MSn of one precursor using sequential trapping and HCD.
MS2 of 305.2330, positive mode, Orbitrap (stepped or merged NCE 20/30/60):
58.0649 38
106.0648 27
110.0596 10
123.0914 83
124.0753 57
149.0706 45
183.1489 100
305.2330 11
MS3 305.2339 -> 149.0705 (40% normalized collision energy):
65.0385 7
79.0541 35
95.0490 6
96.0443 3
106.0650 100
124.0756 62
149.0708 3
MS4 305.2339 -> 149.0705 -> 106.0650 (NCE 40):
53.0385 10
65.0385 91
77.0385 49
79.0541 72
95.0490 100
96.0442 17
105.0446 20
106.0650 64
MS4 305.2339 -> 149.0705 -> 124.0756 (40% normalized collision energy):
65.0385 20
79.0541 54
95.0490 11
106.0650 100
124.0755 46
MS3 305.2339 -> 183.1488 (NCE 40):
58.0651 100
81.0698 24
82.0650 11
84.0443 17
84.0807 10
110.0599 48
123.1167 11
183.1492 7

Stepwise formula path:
C17H29N4O+ -(C9H20N2)-> C8H9N2O+ -(CHNO)-> C7H8N+
C17H29N4O+ -(C7H10N2)-> C10H19N2O+
What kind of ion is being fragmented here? [M+H]+
What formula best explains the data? C17H28N4O
What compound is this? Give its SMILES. Cc1cccnc1CNC(=O)NC1CC(C)(C)NC(C)(C)C1
Which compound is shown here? 3-[(3-methylpyridin-2-yl)methyl]-1-(2,2,6,6-tetramethylpiperidin-4-yl)urea
